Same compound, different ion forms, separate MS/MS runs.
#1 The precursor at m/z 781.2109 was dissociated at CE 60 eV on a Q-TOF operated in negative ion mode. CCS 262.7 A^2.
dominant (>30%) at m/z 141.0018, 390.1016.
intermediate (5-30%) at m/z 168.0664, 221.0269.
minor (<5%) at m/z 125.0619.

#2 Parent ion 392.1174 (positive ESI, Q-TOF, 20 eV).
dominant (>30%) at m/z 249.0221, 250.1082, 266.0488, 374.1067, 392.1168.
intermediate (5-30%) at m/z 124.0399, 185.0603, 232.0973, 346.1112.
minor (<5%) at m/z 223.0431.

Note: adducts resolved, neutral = 391.1091 from 781.2109 as [2M-H]-; 391.1101 from 392.1174 as [M+H]+.
- Give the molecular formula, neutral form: C19H21NO6S
- Can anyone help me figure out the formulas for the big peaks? from the [2M-H]- precursor, 390.1016 C19H20NO6S-, 168.0664 C8H10NO3-, 141.0018 C6H5O2S-
- SMILES: O=C(NC1CCC(C(=O)O)CC1)c1occc1CS(=O)(=O)c1ccccc1
- Name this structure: 4-{3-[(benzenesulfonyl)methyl]furan-2-amido}cyclohexane-1-carboxylic acid
